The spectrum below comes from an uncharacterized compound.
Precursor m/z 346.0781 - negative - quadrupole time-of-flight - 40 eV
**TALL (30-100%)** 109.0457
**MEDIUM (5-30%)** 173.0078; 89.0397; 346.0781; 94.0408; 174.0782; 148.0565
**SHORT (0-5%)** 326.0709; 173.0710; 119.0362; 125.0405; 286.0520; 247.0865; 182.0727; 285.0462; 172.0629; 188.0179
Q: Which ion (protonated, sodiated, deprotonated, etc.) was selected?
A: [M-H]-
Q: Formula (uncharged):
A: C15H14FN5O2S
Q: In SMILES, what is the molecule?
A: Cc1cc(NS(=O)(=O)c2c(C)cccc2F)n(-c2ncccn2)n1
